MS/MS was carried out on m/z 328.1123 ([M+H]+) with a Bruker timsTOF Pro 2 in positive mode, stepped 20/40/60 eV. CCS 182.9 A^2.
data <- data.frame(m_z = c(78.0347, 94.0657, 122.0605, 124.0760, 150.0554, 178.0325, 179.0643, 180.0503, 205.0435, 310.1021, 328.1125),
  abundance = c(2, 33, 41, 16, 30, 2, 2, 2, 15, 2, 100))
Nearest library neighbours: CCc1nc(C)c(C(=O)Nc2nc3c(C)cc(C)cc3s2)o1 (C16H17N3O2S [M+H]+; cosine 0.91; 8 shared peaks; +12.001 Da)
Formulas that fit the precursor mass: C10H17N9S2 (+0.6 ppm), C14H18FN3O3S (-0.8 ppm), C17H14F5N (+1.2 ppm), C17H17N3O2S (+2.7 ppm), C9H21N5O4S2 (+4.7 ppm); 58 CHNOPSFCl formulas within 10 ppm
Assigned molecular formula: C17H17N3O2S
What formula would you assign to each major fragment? 205.0435 C10H9N2OS+; 150.0554 C8H8NO2+; 124.0760 C7H10NO+; 122.0605 C7H8NO+; 94.0657 C6H8N+
Library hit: 2-cyclopropyl-N-(4,6-dimethyl-1,3-benzothiazol-2-yl)-4-methyl-1,3-oxazole-5-carboxamide
Propose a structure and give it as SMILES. c12nc(NC(=O)c3oc(C4CC4)nc3C)sc1cc(C)cc2C
